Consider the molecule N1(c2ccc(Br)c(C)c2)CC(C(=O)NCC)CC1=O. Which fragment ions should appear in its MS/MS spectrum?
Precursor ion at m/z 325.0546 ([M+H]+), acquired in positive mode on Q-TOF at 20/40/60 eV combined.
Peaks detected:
[89.0386,38] (C7H5+), [90.0468,81] (C7H6+), [91.0548,113] (C7H7+), [118.0656,259] (C8H8N+), [119.0735,302] (C8H9N+), [128.0712,232] (C6H10NO2+),
[168.9650,39] (C7H6Br+), [197.9919,1000] (C8H9BrN+), [325.0550,143] (C14H18BrN2O2+)
CCS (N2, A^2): 169.9
